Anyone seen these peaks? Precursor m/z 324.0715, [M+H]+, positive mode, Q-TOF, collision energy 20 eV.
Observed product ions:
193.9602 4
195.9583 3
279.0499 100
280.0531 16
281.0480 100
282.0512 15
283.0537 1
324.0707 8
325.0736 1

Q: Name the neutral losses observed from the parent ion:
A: CH3NO (formamide (or NH3 + CO)) to 279.0499
Q: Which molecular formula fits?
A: C14H18BrN3O
Q: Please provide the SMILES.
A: CCC(C)C(NCc1ccc(C#N)cc1Br)C(N)=O
Q: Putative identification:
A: 2-{[(2-bromo-4-cyanophenyl)methyl]amino}-3-methylpentanamide
